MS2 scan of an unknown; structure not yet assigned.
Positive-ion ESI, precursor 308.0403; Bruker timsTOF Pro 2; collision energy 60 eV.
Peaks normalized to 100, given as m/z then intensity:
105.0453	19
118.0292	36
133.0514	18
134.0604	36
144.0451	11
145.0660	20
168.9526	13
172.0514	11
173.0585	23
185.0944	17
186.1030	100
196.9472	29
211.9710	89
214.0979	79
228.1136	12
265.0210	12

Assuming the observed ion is [M+H]+, M is 308.0403 - 1.0073 = 307.0330 Da.
Elemental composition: C13H14BrN3O, +3.3 ppm, RDBE 8.
Major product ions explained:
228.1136 C13H14N3O+, loss of hydrogen bromide (BrH)
214.0979 C12H12N3O+, loss of CH3Br
186.1030 C11H12N3+, loss of C2H3BrO
173.0585 C9H7N3O+, loss of C4H8Br
172.0514 C9H6N3O+, loss of C4H9Br
105.0453 C6H5N2+, loss of C7H10BrNO
What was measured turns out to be c1(-c2ccc(OC)c(Br)c2)nnc2n1CCCC2, i.e. C13H14BrN3O.
